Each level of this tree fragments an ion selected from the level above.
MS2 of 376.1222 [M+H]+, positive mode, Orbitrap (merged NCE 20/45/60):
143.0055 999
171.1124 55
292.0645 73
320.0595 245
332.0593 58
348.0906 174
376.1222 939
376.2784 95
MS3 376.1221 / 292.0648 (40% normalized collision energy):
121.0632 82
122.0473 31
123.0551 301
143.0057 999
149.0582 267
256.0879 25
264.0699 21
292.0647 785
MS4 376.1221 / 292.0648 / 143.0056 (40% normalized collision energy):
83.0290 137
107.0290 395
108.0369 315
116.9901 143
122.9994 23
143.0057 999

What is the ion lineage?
C19H20ClFN3O2+, minus C5H8O gives C14H12ClFN3O+, minus C7H7N3O gives C7H5ClF+
Deduce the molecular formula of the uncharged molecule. C19H19ClFN3O2. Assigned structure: CCOc1cc2ncnc(NCc3c(F)cccc3Cl)c2cc1OCC.
